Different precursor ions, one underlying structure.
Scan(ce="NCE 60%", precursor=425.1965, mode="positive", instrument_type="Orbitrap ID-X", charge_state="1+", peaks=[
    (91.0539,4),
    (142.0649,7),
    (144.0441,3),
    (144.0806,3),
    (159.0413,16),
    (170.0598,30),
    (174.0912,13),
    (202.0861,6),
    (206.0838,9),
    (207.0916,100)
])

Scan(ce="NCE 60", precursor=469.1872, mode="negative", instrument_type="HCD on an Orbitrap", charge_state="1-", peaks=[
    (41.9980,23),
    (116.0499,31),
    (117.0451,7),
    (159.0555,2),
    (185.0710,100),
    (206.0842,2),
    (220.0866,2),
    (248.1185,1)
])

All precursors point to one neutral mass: 424.1892 from 425.1965 as [M+H]+, 424.1890 from 469.1872 as [M+HCOO]-.
Formula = C26H24N4O2
Fragments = from the [M+H]+ precursor, 207.0916 C14H11N2+, 206.0838 C14H10N2+, 174.0912 C11H12NO+, 170.0598 C11H8NO+, 142.0649 C10H8N+
Smiles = COCCn1c(C(=O)NC(c2ccccc2)c2nc3ccccc3[nH]2)cc2ccccc21
